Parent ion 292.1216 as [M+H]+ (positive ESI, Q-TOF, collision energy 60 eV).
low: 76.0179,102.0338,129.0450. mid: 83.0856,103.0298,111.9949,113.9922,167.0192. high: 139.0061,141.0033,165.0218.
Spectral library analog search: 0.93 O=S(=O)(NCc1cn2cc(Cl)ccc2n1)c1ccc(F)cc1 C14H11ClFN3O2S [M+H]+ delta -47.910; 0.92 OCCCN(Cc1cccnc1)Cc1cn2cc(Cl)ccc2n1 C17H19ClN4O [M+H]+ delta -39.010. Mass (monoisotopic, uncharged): 291.1138. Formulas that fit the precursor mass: C15H18ClN3O (+1.7 ppm), C13H14FN5O2 (+4.0 ppm), C8H15ClFN9 (+7.0 ppm), C11H22N3O2PS (-9.3 ppm), C16H21NS2 (+9.6 ppm); 30 CHNOPSFCl formulas within 10 ppm. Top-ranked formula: C15H18ClN3O. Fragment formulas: 165.0218 C8H6ClN2+, 83.0856 C6H11+. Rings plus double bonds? 8. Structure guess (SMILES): O=C(NCc1cn2cc(Cl)ccc2n1)C1CCCCC1. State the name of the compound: N-({6-chloroimidazo[1,2-a]pyridin-2-yl}methyl)cyclohexanecarboxamide.
